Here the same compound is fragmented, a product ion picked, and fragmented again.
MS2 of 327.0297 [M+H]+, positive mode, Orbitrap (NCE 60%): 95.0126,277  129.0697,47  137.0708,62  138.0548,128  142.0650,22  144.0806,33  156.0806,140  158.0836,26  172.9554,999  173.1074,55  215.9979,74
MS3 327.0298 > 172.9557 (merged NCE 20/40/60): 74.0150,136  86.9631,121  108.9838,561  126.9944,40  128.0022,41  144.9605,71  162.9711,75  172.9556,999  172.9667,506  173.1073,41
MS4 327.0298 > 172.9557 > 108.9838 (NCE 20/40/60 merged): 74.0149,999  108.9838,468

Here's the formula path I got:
C14H13Cl2N2O3+ -(C7H10N2O2)-> C7H3Cl2O+ -(CHClO)-> C6H2Cl+
1. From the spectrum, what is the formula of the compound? C14H12Cl2N2O3
2. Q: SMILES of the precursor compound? O=C(NCCNC(=O)c1ccc(Cl)cc1Cl)c1ccco1
